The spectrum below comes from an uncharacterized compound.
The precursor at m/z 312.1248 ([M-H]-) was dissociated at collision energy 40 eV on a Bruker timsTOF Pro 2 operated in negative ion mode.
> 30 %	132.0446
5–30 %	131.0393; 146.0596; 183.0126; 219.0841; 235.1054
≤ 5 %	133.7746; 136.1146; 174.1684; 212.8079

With [M-H]- as the ion type, we get M = 312.1248 + 1.0073 = 313.1321.
With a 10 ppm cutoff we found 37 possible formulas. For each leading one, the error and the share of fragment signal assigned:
C11H19N7O2S -0.1 ppm, 98%
C15H20FNO5 -1.5 ppm, 98%
C18H19NO4 +2.1 ppm, 98%
Parsimony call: C18H19NO4 (+2.1 ppm, RDBE 10) beats C11H19N7O2S, which covers the fragments equally but needs more heteroatom kinds.
Main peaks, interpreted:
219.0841 C16H11O-, loss of C2H7NO3
136.1146 C9H14N-, loss of C9H4O4
131.0393 C8H5NO-, loss of C10H13O3
Spectrum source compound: COC(C(=O)NCCc1cccc(C(=O)O)c1)c1ccccc1, C18H19NO4.
